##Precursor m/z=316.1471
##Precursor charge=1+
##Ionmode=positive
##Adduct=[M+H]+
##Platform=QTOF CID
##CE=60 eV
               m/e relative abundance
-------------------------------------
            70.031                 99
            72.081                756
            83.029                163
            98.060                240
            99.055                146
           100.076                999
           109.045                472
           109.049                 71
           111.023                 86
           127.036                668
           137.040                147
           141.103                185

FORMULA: C14H19F2N3O3
SMILES: CC(C)(CNC(=O)NCCOc1ccc(F)c(F)c1)C(N)=O
